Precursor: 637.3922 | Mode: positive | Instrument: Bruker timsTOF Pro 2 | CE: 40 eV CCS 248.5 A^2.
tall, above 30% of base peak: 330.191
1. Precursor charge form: [2M+Na]+
2. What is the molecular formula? C15H25N5O2
3. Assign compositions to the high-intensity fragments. 330.191 C15H25N5NaO2+
